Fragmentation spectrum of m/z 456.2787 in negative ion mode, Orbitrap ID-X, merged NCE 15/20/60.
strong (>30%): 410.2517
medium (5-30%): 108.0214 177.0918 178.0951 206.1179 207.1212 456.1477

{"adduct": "[M+Cl]-", "formula": "C27H39N3O", "groups": "aniline nitrogen; urea; benzene ring", "smiles": "CC(C)c1cccc(C(C)C)c1NC(=O)NCC1(c2ccc(N(C)C)cc2)CCCC1", "name": "Nevanimibe"}
